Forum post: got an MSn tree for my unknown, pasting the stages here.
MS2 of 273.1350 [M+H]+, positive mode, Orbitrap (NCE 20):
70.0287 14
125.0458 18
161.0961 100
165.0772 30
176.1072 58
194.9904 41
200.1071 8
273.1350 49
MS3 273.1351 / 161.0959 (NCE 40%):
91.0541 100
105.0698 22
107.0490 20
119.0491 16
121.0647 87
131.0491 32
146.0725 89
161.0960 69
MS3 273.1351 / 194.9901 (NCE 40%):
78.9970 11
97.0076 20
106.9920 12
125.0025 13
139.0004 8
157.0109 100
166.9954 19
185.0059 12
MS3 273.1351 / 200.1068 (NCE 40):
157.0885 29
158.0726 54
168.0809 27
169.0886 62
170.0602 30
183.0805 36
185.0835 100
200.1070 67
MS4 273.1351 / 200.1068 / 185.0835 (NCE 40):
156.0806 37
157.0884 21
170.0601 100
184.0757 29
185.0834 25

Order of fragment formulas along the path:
C14H17N4O2+, minus C3H4N4O gives C11H13O+
Question: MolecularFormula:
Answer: C14H16N4O2
Question: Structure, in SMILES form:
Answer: c1cc(OC)ccc1C1CCN(C(=O)c2cn[nH]n2)C1
